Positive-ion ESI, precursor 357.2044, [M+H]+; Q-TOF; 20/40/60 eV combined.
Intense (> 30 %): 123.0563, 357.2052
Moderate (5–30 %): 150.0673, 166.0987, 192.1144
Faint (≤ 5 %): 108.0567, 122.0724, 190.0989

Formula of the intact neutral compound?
C18H24N6O2
Predicted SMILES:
Cc1cc(C(=O)N2CCOC(c3ccnc(N4CCCC4)n3)C2)n(C)n1
What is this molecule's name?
4-(1,3-dimethyl-1H-pyrazole-5-carbonyl)-2-[2-(pyrrolidin-1-yl)pyrimidin-4-yl]morpholine
